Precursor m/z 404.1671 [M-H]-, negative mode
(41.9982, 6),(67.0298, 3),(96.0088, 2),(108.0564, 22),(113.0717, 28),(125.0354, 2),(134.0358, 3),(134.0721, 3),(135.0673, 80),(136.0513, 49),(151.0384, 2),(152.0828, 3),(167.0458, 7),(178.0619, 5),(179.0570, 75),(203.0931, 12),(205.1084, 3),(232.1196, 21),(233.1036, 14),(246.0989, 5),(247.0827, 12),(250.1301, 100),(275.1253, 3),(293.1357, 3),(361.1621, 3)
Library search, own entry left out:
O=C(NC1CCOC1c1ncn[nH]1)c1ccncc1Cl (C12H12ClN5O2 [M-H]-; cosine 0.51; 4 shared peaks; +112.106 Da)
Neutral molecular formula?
C17H23N7O5
The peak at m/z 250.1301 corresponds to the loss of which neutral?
C6H6N2O3
What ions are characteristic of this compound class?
41.9982 = cyanate
Which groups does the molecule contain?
amide, imide, urea, pyrrolidine, imidazole
Annotated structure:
CN1C(=O)CC(C(=O)NC(Cc2cnc[nH]2)C(=O)N2CCCC2C(N)=O)NC1=O
Assigned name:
Taltirelin
MS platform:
Orbitrap ID-X
CE:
NCE 30
